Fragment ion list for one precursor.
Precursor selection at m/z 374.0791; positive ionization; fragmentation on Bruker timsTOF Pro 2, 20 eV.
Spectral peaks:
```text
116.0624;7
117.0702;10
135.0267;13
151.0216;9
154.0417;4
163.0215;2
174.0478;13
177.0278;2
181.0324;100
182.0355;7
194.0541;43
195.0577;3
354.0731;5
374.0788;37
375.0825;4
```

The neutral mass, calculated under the [M+H]+ assumption, is 374.0791 - 1.0073 = 373.0718 Da.
Taking C15H14F3N3O3S from the 148 candidates at 10 ppm (+2.8 ppm error, RDBE 9).
Major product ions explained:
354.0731 C15H14F2N3O3S+, loss of hydrogen fluoride (FH)
194.0541 C6H7F3N3O+, loss of C9H8O2S
174.0478 C6H6F2N3O+, loss of C9H9FO2S
154.0417 C6H5FN3O+, loss of C9H10F2O2S
151.0216 C8H7OS+, loss of C7H8F3N3O2
135.0267 C8H7S+, loss of C7H8F3N3O3
117.0702 C9H9+, loss of C6H6F3N3O3S
Answer: C15H14F3N3O3S, Cn1ncc(C(F)(F)F)c1C(=O)NC1CCS(=O)(=O)c2ccccc21
